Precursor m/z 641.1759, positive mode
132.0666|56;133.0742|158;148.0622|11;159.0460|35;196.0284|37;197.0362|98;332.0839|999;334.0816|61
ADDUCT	[2M+Na]+
FORMULA	C14H16FN3O2S
SMILES	CC(C)n1cnc(S(=O)(=O)N2CCc3cccc(F)c32)c1
INSTRUMENT	Bruker timsTOF Pro 2
COLLISION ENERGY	40 eV
CCS	244.0
